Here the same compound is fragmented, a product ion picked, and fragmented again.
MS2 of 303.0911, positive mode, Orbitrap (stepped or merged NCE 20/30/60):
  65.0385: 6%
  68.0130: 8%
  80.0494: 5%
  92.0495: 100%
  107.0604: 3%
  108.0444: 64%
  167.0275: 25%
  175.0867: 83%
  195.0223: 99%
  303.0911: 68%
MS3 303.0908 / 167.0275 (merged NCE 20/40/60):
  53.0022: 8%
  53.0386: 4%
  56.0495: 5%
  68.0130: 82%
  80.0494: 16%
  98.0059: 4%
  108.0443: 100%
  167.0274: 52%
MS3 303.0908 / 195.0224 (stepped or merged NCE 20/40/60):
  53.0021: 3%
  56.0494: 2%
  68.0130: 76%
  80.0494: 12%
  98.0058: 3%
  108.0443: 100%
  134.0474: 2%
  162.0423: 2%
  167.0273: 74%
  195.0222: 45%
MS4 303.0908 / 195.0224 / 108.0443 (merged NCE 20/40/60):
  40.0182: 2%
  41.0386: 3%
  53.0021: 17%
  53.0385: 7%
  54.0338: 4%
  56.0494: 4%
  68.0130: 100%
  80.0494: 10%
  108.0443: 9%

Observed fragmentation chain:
C14H15N4O2S+, minus C7H8N2O gives C7H7N2OS+
C14H15N4O2S+, minus C6H8N2 gives C8H7N2O2S+
Q: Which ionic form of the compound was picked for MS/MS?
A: [M+H]+
Q: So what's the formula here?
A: C14H14N4O2S
Q: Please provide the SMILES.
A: O=C(CC1CSc2nccc(=O)n21)NCc1cccnc1
